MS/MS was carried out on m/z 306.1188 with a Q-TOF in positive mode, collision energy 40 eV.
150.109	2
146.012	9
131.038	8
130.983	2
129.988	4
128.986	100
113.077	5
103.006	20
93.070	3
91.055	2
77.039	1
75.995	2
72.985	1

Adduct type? [M+H]+
MolecularFormula: C13H18ClF2N3O
Which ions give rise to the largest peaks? 146.012 C4H5ClN3O+; 128.986 C4H2ClN2O+; 103.006 C3H4ClN2+
What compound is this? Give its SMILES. CCn1ncc(Cl)c1C(=O)NC1(C(F)F)CCCCC1
